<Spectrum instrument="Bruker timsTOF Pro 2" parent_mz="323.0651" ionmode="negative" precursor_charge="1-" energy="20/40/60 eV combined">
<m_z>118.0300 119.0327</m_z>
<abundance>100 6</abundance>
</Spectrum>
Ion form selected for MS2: [M-H]-
Assigned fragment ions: 118.0300 C7H4NO-
Empirical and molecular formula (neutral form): C15H11F3N2O3
Predicted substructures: amide, nitrile, benzene ring, furan, trifluoromethyl
What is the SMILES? N#Cc1cccc(OCc2ccoc2C(=O)NCC(F)(F)F)c1
